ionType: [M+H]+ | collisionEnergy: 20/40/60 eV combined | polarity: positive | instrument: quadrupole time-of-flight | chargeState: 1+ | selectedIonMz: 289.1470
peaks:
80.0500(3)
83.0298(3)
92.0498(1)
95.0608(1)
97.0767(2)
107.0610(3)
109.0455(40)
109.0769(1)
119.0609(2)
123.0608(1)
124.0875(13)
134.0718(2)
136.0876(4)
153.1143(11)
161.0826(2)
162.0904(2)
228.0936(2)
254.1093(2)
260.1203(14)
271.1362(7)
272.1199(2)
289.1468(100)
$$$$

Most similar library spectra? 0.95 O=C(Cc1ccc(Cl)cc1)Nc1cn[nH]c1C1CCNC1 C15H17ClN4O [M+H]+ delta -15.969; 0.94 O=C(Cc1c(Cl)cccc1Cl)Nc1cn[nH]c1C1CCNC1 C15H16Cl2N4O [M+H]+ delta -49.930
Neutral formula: C15H17FN4O
Annotate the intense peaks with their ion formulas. 271.1362 C15H16FN4+, 260.1203 C14H15FN3O+, 124.0875 C6H10N3+, 109.0455 C7H6F+
Mass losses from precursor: H2O (water) to 271.1362
Do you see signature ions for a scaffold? 109.0455 = fluorobenzyl
Unsaturation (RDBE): 9
What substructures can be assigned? amide, secondary amine, benzene ring, pyrrolidine, pyrazole, aryl fluoride
Inferred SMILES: O=C(Cc1ccccc1F)Nc1cn[nH]c1C1CCNC1
Exam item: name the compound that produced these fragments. 2-(2-fluorophenyl)-N-[5-(pyrrolidin-3-yl)-1H-pyrazol-4-yl]acetamide
